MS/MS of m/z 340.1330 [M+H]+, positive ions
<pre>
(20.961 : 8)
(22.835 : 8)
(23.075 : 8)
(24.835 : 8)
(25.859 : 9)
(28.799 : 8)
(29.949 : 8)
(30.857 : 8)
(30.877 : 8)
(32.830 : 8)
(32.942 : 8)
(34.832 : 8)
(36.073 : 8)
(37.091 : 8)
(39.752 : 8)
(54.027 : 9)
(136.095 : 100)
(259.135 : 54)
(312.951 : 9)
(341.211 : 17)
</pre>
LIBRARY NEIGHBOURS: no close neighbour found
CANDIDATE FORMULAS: C15H21N3O4S (+1.3 ppm), C15H18FN3O5 (+7.9 ppm), C13H20F3N3O2S (+8.5 ppm); 58 CHNOPSFCl formulas within 10 ppm
FORMULA: C15H21N3O4S
PRECURSOR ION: C15H22N3O4S+
NAME: N-(5-tert-butyl-1,3,4-oxadiazol-2-yl)-4-methoxy-3,5-dimethylbenzene-1-sulfonamide
SMILES: COc1c(C)cc(S(=O)(=O)Nc2nnc(C(C)(C)C)o2)cc1C
INSTRUMENT: Bruker timsTOF Pro 2
COLLISION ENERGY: stepped 20/40/60 eV
CCS: 266.1
